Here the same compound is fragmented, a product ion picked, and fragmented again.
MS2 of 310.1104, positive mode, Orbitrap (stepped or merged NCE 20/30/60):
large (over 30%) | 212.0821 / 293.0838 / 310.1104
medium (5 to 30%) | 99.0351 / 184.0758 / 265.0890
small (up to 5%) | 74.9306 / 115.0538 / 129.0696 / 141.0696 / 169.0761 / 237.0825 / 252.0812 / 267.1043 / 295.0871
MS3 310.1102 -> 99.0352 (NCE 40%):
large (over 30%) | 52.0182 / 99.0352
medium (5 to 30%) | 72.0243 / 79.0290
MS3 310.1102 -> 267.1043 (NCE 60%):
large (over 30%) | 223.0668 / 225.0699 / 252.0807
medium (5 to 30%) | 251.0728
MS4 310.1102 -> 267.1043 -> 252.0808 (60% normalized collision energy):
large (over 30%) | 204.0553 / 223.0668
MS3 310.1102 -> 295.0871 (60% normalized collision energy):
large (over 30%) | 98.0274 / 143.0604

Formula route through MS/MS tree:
C16H13FN5O+ -(C12H9N3O)-> C4H4FN2+
C16H13FN5O+ -(CHNO)-> C15H12FN4+ -(CH3)-> C14H9FN4+
C16H13FN5O+ -(CH3)-> C15H10FN5O+
Which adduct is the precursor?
[M+H]+
What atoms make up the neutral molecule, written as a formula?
C16H12FN5O
Which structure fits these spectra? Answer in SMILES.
CC1(c2ncncc2F)NC(=O)c2cc(-c3cn[nH]c3)ccc21
